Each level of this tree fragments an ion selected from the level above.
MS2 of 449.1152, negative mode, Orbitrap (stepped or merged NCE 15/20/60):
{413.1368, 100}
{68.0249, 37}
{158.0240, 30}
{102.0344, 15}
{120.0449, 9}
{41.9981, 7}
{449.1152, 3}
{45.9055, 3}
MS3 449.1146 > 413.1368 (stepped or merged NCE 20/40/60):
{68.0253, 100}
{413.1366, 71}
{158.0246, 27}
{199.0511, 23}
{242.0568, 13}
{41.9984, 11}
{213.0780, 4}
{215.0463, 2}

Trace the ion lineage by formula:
C22H18ClN6O3- -(ClH)-> C22H17N6O3-
Adduct: [M+Cl]-
Formula: C22H18N6O3
Smiles: Cc1noc2nc(-c3ccco3)cc(C(=O)NCc3ccccc3Cn3cncn3)c12
